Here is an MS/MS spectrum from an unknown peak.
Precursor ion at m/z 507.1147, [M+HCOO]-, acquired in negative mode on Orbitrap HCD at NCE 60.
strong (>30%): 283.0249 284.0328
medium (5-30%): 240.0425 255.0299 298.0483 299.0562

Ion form [M+HCOO]-; neutral M computed as 507.1147 - 44.9982 = 462.1165.
Q: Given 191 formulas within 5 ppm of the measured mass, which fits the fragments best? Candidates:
C22H13F3N8O +0.1 ppm, 97%
C24H25ClFO4P +0.4 ppm, 100%
C22H22O11 +0.6 ppm, 100%
C17H25ClFN6O2PS -1.1 ppm, 100%
Parsimony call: C22H22O11 (+0.6 ppm, RDBE 12) beats C24H25ClFO4P, which covers the fragments equally but needs more heteroatom kinds.
Fragments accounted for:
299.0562 C16H11O6-, loss of C7H12O7
298.0483 C16H10O6-, loss of C7H13O7
284.0328 C15H8O6-, loss of C8H15O7
283.0249 C15H7O6-, loss of C8H16O7
255.0299 C14H7O5-, loss of C9H16O8
240.0425 C14H8O4-, loss of C9H15O9
The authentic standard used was Tectoridin, C22H22O11, SMILES COc1c(OC2OC(CO)C(O)C(O)C2O)cc2occ(-c3ccc(O)cc3)c(=O)c2c1O.
Can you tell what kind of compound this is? Phenylpropanoids and polyketides / Isoflavonoids
